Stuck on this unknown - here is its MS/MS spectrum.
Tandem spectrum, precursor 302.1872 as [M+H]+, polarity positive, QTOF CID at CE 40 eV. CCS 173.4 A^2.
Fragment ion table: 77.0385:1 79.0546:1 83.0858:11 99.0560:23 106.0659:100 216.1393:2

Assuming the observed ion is [M+H]+, M is 302.1872 - 1.0073 = 301.1799 Da.
Mass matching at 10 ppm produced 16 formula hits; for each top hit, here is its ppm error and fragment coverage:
C14H24FN3O3 -0.8 ppm, 100%
C17H23N3O2 +3.0 ppm, 100%
C10H20FN9O +8.1 ppm, 100%
Candidate C17H23N3O2 preferred (+3.0 ppm, RDBE 8); candidates such as C14H24FN3O3 achieve the same coverage only with more heteroatom kinds.
Working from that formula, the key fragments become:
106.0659 C7H8N+, loss of C10H16N2O2
99.0560 C4H7N2O+, loss of C13H17NO
83.0858 C6H11+, loss of C11H13N3O2
These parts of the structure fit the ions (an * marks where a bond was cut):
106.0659 *Cc1ccccc1N*
99.0560 *CN1CCNC1=O
83.0858 *CC1CCCC1
In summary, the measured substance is O=C(CC1CCCC1)Nc1ccccc1CN1CCNC1=O, of composition C17H23N3O2.
